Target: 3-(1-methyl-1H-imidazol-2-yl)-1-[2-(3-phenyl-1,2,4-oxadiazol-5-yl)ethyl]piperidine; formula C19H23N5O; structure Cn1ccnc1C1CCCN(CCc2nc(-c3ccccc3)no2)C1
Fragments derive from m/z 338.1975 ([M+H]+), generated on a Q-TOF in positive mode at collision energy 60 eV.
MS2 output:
77.040:3 82.066:2 94.066:2 95.061:4 96.081:9 109.077:100 121.077:2 131.061:4 133.077:3 135.092:12 137.108:4 148.088:2 150.104:3 163.111:3 178.135:11
Collision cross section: 177.9
